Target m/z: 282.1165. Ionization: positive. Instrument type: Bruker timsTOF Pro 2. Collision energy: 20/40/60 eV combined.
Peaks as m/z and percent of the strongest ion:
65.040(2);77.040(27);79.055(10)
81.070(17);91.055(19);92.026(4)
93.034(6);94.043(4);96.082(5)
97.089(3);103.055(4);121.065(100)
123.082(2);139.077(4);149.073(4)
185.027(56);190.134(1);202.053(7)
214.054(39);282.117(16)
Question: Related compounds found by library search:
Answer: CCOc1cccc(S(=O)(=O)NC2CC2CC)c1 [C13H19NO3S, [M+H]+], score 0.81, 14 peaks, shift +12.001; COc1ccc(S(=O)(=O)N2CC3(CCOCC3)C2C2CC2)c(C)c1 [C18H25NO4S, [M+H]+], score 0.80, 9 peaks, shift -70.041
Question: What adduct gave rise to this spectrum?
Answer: [M+H-H2O]+
Question: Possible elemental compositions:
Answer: C14H21NO4S (+2.2 ppm), C9H22ClN5O2S (+5.1 ppm), C10H21NO9 (-6.2 ppm); 28 CHNOPSFCl formulas within 10 ppm
Question: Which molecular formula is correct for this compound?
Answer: C14H21NO4S
Question: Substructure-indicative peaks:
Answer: 77.040 = phenyl
Question: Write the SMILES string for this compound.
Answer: CCOc1cccc(S(=O)(=O)NCC2CCCC2O)c1
